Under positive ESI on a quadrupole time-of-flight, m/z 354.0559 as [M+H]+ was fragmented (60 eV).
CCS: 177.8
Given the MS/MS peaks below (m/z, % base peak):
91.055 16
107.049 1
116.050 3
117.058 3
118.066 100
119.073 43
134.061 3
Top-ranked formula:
C16H16ClNO4S
Structure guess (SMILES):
COc1cc(S(=O)(=O)N2CCc3ccccc32)c(OC)cc1Cl
